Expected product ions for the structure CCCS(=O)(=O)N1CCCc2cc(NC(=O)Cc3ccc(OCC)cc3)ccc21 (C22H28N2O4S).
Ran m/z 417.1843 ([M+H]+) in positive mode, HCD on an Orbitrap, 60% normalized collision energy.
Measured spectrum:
107.0488:15[C7H7O+] 120.0805:2[C8H10N+] 130.0648:15[C9H8N+] 132.0679:11 135.0802:11[C9H11O+] 145.0757:3[C9H9N2+] 147.0914:100[C9H11N2+] 148.0988:3[C9H12N2+] 187.0866:12[C11H11N2O+]
